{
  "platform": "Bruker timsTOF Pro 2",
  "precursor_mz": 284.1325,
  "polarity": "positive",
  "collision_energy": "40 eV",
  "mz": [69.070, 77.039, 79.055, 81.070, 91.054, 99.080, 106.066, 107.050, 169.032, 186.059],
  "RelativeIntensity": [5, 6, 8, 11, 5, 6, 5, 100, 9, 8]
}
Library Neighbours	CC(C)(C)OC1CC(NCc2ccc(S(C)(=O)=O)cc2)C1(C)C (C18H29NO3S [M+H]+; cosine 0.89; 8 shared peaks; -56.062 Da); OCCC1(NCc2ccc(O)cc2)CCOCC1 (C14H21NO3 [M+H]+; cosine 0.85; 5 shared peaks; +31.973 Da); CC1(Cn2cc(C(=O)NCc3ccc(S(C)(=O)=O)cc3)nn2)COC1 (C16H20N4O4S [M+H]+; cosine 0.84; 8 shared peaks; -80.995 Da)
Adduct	[M+H]+
Neutral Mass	283.1242
Formula	C14H21NO3S
Rdbe	5
Smiles	CC1COCCC1NCc1ccc(S(C)(=O)=O)cc1
